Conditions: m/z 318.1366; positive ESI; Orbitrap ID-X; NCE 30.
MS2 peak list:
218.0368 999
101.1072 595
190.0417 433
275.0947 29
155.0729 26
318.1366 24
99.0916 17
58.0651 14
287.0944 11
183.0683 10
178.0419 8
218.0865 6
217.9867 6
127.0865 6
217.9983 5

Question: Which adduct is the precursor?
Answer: [M+H]+
Question: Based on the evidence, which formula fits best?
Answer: C17H20ClN3O
Question: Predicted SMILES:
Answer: CN1CCN(C(=O)Cc2cccn2-c2cccc(Cl)c2)CC1
Question: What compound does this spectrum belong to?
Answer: 2-[1-(3-CHLOROPHENYL)-1H-PYRROL-2-YL]-1-(4-METHYLPIPERAZIN-1-YL)ETHAN-1-ONE
